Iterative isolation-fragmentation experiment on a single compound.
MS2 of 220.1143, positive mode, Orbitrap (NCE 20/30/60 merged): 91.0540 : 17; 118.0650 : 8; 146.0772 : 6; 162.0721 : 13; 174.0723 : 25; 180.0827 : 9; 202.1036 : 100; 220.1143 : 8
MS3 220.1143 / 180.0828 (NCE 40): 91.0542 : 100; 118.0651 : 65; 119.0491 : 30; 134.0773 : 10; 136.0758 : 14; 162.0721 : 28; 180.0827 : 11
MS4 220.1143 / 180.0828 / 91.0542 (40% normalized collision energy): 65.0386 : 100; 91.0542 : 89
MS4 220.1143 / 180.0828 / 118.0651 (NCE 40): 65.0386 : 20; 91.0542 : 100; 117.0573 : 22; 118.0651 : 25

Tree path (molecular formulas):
C11H15BNO3+, minus C3H4 gives C8H11BNO3+, minus CH4BNO3 gives C7H7+
C11H15BNO3+, minus C3H4 gives C8H11BNO3+, minus BH3O3 gives C8H8N+
Question: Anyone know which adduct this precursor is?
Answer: [M+H-H2O]+
Question: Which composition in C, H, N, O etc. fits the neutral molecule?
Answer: C11H16BNO4
Question: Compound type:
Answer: Phenol ethers
Question: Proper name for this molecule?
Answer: Epetraborole
Question: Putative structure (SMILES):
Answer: c1(OCCCO)cccc2c1B(O)OC2CN
